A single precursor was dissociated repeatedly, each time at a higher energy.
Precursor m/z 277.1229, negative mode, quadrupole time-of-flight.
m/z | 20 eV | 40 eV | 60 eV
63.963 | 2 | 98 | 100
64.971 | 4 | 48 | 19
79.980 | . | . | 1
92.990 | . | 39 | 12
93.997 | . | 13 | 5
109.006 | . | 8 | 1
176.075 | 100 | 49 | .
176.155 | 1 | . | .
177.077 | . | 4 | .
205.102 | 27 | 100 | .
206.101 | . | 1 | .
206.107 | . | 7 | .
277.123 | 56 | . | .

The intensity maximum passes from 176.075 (C7H14NO2S-) at low energy to 63.963 (O2S-) at high energy.
ADDUCT: [M-H]-
FORMULA: C11H22N2O4S
SMILES: CCC1CCN(S(=O)(=O)N(C)C(C)C(=O)O)CC1
